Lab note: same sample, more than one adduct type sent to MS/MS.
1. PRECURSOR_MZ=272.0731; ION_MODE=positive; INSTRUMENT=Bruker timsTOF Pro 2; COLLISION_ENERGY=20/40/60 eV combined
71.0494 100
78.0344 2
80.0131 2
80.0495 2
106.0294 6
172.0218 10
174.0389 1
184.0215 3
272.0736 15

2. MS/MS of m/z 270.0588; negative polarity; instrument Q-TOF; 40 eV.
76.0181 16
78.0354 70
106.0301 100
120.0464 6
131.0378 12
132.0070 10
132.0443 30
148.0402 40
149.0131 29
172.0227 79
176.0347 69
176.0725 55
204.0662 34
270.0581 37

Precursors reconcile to 271.0658 from 272.0731 as [M+H]+, 271.0661 from 270.0588 as [M-H]-.
Formula: C12H11F2NO4
Exercise: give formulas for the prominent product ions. from the [M-H]- precursor, 176.0725 C10H10NO2-; 176.0347 C9H6NO3-; 172.0227 C7H4F2NO2-; 106.0301 C6H4NO-; 78.0354 C5H4N-
2D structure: O=C(Nc1ccc2c(c1)OC(F)(F)O2)C1CCCO1
